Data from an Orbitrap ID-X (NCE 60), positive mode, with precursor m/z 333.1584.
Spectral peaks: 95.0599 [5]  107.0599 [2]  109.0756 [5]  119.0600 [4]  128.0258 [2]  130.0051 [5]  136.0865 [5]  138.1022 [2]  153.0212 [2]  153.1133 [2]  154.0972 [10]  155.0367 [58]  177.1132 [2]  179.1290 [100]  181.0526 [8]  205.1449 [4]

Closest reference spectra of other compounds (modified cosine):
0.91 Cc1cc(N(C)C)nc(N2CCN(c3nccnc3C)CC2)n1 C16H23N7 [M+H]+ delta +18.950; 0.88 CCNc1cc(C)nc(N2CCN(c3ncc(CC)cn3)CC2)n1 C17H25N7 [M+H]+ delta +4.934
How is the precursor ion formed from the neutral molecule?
[M+H]+
Formula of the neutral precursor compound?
C16H21ClN6
Fragment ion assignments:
181.0526 C9H10ClN2+; 179.1290 C9H15N4+; 155.0367 C7H8ClN2+
Neutral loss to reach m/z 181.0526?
C7H12N4
Connectivity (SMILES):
Cc1cc(N(C)C)nc(N2CCN(c3ccc(Cl)cn3)CC2)n1
